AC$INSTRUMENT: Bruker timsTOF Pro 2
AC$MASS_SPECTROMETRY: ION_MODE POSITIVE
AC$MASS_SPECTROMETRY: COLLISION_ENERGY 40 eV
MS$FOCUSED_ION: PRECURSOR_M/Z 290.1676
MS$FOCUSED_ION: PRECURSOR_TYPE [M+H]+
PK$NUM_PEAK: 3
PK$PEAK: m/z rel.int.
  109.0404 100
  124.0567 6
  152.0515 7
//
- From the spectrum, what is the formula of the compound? C16H20FN3O
- Report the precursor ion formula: C16H21FN3O+
- Assigned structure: Cc1cc(C(=O)N(C)c2ccccc2F)nn1C(C)(C)C
